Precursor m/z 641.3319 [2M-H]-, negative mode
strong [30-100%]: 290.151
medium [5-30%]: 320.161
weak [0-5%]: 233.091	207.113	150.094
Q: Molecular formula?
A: C16H23N3O4
Q: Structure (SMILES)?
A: CC(C)Cc1cc(C(=O)N2CCN(C)C(=O)C2CO)cc(O)n1
Q: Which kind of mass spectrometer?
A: Bruker timsTOF Pro 2
Q: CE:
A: 40 eV
Q: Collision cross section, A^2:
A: 267.6
